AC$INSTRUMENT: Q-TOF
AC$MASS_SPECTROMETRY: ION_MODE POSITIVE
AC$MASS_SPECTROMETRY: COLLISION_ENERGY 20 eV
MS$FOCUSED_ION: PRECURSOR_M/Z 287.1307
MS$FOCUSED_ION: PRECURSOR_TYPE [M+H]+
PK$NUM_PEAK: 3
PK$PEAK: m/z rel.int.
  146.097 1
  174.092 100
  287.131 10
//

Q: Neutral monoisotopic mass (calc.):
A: 286.1230
Q: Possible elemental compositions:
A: C15H15FN4O (+1.5 ppm), C8H23N4O3PS (+2.0 ppm), C10H15F5N4 (+6.1 ppm); 30 CHNOPSFCl formulas within 10 ppm
Q: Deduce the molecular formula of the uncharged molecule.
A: C15H15FN4O
Q: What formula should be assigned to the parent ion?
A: C15H16FN4O+
Q: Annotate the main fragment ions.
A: 174.092 C11H12NO+
Q: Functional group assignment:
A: lactam; benzene ring; pyrimidine; aryl fluoride
Q: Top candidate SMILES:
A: O=C1CCCN1c1cccc(CNc2cc(F)ncn2)c1
